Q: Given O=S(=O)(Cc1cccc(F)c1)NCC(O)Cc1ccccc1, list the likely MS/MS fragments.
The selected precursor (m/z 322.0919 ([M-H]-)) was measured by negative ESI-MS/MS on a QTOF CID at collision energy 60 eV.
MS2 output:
- weak [<5%]: 64.9706 [HO2S-]
- medium [5-30%]: 78.9742 [HNO2S-],89.0396 [C7H5-],119.0499 [C8H7O-]
- strong [>30%]: 63.9632 [O2S-],109.0460 [C7H6F-]
